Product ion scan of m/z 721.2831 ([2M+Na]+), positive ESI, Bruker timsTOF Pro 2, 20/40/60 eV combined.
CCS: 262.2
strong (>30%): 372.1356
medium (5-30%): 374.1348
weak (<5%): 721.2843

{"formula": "C17H23N3O3S", "rdbe": "8"}
